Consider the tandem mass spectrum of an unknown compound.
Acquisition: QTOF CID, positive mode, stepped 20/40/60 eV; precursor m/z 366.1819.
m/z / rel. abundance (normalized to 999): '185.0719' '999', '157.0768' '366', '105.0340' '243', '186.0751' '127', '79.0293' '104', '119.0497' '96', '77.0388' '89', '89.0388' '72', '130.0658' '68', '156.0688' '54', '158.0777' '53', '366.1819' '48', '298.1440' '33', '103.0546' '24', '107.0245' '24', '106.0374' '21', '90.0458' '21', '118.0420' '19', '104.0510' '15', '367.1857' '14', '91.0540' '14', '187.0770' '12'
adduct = [M+H]+
fragments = 185.0719 C11H9N2O+; 157.0768 C10H9N2+; 105.0340 C7H5O+
diagnostic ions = 105.0340 = benzoyl; 77.0388 = phenyl
formula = C21H23N3O3
rdbe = 12
smiles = CCOc1ccc(OCC)c(NC(=O)c2ccc(Cn3cccn3)cc2)c1
